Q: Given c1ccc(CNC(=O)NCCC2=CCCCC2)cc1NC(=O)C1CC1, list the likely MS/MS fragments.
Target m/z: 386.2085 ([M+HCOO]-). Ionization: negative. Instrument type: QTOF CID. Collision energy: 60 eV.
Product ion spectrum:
121.077 (687, C7H9N2-), 160.076 (66, C10H10NO-), 173.083 (61), 187.086 (54, C11H11N2O-), 189.103 (999, C11H13N2O-), 215.081 (70, C12H11N2O2-), 215.088 (24)
CCS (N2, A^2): 193.7
